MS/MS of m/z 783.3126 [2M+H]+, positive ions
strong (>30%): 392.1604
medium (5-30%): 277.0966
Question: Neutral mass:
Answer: 391.1532
Question: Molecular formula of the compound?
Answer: C22H21N3O4
Question: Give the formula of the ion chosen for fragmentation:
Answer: C44H43N6O8+
Question: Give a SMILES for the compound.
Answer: COc1ccc(-c2nn(-c3ccccc3)cc2C(=O)N2CCC(C(=O)O)C2)cc1
Question: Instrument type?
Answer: Bruker timsTOF Pro 2
Question: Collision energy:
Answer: 40 eV
Question: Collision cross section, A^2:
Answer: 276.9
